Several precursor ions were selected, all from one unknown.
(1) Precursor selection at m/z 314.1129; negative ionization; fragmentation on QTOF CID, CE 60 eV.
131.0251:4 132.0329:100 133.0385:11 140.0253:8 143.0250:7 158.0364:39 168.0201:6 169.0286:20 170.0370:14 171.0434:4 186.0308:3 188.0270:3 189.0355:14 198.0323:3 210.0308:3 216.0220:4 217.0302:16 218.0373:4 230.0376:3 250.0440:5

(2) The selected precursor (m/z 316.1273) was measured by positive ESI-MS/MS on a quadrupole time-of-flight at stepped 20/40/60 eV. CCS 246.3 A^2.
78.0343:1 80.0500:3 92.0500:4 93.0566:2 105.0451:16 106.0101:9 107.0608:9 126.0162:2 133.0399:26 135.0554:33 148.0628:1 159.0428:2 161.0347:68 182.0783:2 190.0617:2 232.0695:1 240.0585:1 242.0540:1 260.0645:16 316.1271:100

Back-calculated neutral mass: 315.1202 from 314.1129 as [M-H]-; 315.1200 from 316.1273 as [M+H]+.
{"formula": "C14H16F3N3O2", "fragments": "from the [M+H]+ precursor, 260.0645 C10H9F3N3O2+, 161.0347 C8H5N2O2+, 135.0554 C7H7N2O+, 133.0399 C7H5N2O+, 105.0451 C6H5N2+", "smiles": "CCCCN(CC(F)(F)F)C(=O)c1ccc2[nH]c(=O)[nH]c2c1"}
